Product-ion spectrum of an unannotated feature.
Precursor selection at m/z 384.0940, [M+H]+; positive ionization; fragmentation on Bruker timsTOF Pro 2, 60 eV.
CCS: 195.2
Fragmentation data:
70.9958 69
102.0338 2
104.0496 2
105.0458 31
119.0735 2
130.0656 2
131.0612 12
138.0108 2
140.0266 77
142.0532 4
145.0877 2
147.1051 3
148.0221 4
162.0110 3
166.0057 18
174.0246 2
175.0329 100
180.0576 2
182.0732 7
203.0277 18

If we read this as [M+H]+, the neutral should be 384.0940 - 1.0073 = 383.0867 Da.
Candidates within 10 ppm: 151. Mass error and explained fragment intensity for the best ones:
C15H15F2N5O3S +0.9 ppm, 100%
C13H17F4N5S2 +1.5 ppm, 100%
C18H17N5OS2 -1.9 ppm, 100%
C14H17ClF3N3O4 +2.0 ppm, 100%
C20H18ClN3OS +2.1 ppm, 100%
The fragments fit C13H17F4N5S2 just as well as C20H18ClN3OS, but the true formula is C20H18ClN3OS (+2.1 ppm, RDBE 13).
The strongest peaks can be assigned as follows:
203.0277 C10H7N2OS+, loss of C10H12ClN
182.0732 C10H13ClN+, loss of C10H6N2OS
175.0329 C9H7N2S+, loss of C11H12ClNO
166.0057 C8H5ClNO+, loss of C12H14N2S
140.0266 C7H7ClN+, loss of C13H12N2OS
Substructure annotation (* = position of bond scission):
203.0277 *C(=O)Cc1csc(-c2cccnc2)n1
182.0732 *N1CCCCc2cc(Cl)ccc21
175.0329 *Cc1csc(-c2cccnc2)n1
Output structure O=C(Cc1csc(-c2cccnc2)n1)N1CCCCc2cc(Cl)ccc21, formula C20H18ClN3OS.
